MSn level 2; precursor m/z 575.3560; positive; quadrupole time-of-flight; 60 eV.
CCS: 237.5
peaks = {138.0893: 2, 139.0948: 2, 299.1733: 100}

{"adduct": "[2M+Na]+", "neutral_mass": "276.1838", "formula": "C16H24N2O2", "smiles": "Cc1ccccc1C(C)NC(=O)NC1CCCCC1O"}
